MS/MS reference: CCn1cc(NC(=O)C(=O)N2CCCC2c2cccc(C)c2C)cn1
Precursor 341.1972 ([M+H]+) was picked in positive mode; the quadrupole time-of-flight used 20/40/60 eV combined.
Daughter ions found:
s (>30%) | 341.198,138.067,110.035
m (5-30%) | 176.144,159.118
w (<5%) | 235.120,144.094,133.065,129.070,82.040
